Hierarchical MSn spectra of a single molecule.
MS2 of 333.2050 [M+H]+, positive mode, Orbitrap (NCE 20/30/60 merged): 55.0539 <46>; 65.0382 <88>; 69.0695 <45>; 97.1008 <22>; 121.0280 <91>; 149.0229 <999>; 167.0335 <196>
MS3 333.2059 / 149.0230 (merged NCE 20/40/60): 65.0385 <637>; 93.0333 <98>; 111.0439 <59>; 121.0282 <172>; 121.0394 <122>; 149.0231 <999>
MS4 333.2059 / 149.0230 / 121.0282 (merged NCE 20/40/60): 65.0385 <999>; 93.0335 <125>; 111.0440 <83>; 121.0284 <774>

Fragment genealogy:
C20H29O4+, minus C12H24O gives C8H5O3+, minus CO gives C7H5O2+
Give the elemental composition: C20H28O4. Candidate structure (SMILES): OC(=O)c1ccccc1C(=O)OC(C)C1CCC(CCCC)CC1.
